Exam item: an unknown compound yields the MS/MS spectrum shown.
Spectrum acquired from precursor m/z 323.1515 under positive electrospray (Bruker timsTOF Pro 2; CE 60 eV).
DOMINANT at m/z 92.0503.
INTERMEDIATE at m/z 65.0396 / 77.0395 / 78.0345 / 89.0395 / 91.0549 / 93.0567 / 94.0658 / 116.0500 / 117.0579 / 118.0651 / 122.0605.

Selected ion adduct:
[M+H]+
Monoisotopic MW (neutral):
322.1430
PRECURSOR_FORMULA:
C18H19N4O2+
Identify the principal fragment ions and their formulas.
94.0658 C6H8N+, 92.0503 C6H6N+, 77.0395 C6H5+
m/z 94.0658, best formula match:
C6H8N+
What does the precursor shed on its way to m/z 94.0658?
C12H11N3O2
Key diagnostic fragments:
77.0395 = phenyl
What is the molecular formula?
C18H18N4O2
double_bond_equivalents:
12
Identify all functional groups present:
amide; methoxy; benzene ring; pyridine; pyrazole
Structure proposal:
c1cccc(-n2nc(C(=O)NCc3cccnc3OC)cc2C)c1
